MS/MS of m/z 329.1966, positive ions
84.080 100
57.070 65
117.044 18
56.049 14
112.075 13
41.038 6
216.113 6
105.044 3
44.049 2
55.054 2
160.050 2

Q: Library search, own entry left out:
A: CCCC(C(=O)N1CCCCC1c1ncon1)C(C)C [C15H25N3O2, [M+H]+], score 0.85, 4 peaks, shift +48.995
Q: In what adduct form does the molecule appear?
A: [M+H]+
Q: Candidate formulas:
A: C18H24N4O2 (-1.8 ppm), C10H26ClFN8O (-2.7 ppm), C11H24N10S (-3.9 ppm), C12H29ClN4O4 (+4.8 ppm); 17 CHNOPSFCl formulas within 5 ppm
Q: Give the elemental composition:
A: C18H24N4O2
Q: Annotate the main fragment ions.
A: 216.113 C12H14N3O+; 117.044 C7H5N2+; 112.075 C6H10NO+; 105.044 C6H5N2+; 84.080 C5H10N+; 57.070 C4H9+; 56.049 C3H6N+; 41.038 C3H5+
Q: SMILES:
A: CCC(C)C(=O)N1CCCC(C(=O)NCc2ccnc(C#N)c2)C1
Q: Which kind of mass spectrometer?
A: Orbitrap ID-X
Q: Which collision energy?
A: NCE 60%
